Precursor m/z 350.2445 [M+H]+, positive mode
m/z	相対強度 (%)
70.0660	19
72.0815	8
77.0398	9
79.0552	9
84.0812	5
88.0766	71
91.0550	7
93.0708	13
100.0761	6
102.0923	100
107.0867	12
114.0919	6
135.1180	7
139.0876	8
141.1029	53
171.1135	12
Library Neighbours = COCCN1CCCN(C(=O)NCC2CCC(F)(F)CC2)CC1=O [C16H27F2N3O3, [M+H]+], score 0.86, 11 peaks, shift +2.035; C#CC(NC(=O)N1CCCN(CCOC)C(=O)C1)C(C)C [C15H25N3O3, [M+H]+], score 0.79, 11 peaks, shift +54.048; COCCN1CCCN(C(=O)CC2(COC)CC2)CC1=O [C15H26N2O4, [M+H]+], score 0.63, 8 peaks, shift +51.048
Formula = C19H31N3O3
Smiles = COCCN1CCCN(C(=O)NC2CC3CC2C2CCCC32)CC1=O
Instrument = Bruker timsTOF Pro 2
Collision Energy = 60 eV
Ccs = 183.4
